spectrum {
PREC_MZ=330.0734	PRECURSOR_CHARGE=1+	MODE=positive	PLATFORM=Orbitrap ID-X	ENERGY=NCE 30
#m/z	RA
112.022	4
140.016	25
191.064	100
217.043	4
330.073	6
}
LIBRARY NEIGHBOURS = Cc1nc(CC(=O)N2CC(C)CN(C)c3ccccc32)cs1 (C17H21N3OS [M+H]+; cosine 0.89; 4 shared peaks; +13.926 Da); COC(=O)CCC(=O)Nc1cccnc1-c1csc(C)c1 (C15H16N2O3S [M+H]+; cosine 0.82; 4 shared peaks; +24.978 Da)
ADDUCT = [M+H]+
CANDIDATE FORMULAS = C16H15N3OS2 (+1.4 ppm), C8H17ClN5O5P (+1.6 ppm), C15H11F4NO3 (-4.2 ppm), C7H12F5N3O6 (+4.6 ppm); 40 CHNOPSFCl formulas within 5 ppm
FORMULA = C16H15N3OS2
GROUPS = amide, benzene ring, thiazole
SMILES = Cc1nc(CC(=O)Nc2nc(-c3ccccc3)c(C)s2)cs1
NAME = 2-(2-METHYL-1,3-THIAZOL-4-YL)-N-(5-METHYL-4-PHENYL-1,3-THIAZOL-2-YL)ACETAMIDE
